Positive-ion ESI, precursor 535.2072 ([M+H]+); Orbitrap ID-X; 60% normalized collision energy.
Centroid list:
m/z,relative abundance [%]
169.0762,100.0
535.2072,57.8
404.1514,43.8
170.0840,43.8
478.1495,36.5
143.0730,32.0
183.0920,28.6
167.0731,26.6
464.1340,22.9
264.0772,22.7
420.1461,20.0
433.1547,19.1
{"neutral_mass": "534.1991", "precursor_ion": "C28H26F3N6O2+", "fragments": "478.1495 C25H19F3N5O2+, 464.1340 C24H17F3N5O2+, 420.1461 C25H18N5O2+", "formula": "C28H25F3N6O2", "rdbe": "18", "class": "Imidazoquinolines", "groups": "methoxy; secondary amine; aniline nitrogen; benzene ring; pyridine; piperazine; imidazole", "smiles": "COc1ccc(-c2ccc3ncc4c(c3c2)n(-c2ccc(N3CCNCC3)c(C(F)(F)F)c2)c(=O)n4C)cn1"}
